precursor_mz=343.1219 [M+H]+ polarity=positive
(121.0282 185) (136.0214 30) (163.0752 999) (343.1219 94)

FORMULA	C17H18N4O2S
SMILES	CC(C)Oc1ccc(C(=O)NCc2cn(-c3ccsc3)nn2)cc1
NAME	4-(propan-2-yloxy)-N-{[1-(thiophen-3-yl)-1H-1,2,3-triazol-4-yl]methyl}benzamide
INSTRUMENT	Orbitrap ID-X
COLLISION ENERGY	NCE 20
